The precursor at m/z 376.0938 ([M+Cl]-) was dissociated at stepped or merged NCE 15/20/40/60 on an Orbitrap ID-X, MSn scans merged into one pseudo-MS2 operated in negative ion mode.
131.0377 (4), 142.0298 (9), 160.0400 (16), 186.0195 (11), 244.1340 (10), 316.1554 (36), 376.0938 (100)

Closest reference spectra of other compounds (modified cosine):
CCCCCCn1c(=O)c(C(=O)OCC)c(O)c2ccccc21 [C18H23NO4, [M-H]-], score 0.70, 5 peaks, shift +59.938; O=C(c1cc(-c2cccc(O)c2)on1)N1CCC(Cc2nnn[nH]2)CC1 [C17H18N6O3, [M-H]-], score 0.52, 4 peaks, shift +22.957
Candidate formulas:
C17H18F3NO3 (+1.5 ppm), C20H20FNOS (-1.7 ppm), C15H15N7O3 (+2.2 ppm), C11H20FN3O8 (+2.8 ppm), C11H23N3O7S (-3.7 ppm); 32 CHNOPSFCl formulas within 5 ppm
Suggest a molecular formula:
C17H18F3NO3
Which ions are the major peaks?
244.1340 C15H18NO2-; 160.0400 C9H6NO2-; 131.0377 C8H5NO-
Connectivity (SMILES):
CC(O)(CNC(=O)CCc1ccc(C(F)(F)F)cc1)c1ccco1
